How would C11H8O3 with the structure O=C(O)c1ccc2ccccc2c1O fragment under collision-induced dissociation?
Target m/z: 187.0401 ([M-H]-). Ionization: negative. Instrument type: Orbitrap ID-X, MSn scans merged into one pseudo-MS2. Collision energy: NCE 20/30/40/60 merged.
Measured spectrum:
dominant [above 30% of base peak]: 143.050 [C10H7O-]
intermediate [5-30%]: 41.003 115.055 [C9H7-] 187.040 [C11H7O3-]
